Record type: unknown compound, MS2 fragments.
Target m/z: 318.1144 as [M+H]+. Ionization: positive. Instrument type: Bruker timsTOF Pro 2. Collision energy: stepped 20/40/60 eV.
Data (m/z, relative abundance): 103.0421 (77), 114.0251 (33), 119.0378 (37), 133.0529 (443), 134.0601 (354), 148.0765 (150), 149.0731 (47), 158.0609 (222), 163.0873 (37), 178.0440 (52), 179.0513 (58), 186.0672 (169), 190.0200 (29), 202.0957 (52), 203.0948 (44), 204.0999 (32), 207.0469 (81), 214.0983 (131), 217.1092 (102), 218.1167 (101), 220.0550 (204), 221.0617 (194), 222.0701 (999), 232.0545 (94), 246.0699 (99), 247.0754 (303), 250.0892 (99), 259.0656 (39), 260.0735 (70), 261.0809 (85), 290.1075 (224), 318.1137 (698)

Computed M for [M+H]+: 318.1144 - 1.0073 = 317.1071
We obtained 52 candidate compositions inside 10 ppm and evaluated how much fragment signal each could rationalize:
C10H16FN7O2S +0.3 ppm, 90%
C13H15N7OS +3.9 ppm, 100%
C11H17FN5O3P +5.7 ppm, 90%
C10H13F2N7O3 +7.3 ppm, 94%
Looks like C13H15N7OS is the answer: fragments fit, +3.9 ppm, RDBE 10.
Proposed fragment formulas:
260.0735 C10H10N7S+, loss of C3H6O
232.0545 C11H10N3OS+, loss of C2H6N4
222.0701 C10H12N3OS+, loss of C3H4N4
220.0550 C10H10N3OS+, loss of C3H6N4
186.0672 C10H8N3O+, loss of C3H8N4S
Explained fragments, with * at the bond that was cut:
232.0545 *CSc1nnc(-c2ccc(OC)cc2)n1C
222.0701 *Sc1nnc(-c2ccc(OC)cc2)n1C
220.0550 *Sc1nnc(-c2ccc(OC)cc2)n1C
186.0672 *c1nnc(-c2ccc(OC)cc2)n1C
The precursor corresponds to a C13H15N7OS species with structure COc1ccc(-c2nnc(SCc3nnn(C)n3)n2C)cc1.
Heads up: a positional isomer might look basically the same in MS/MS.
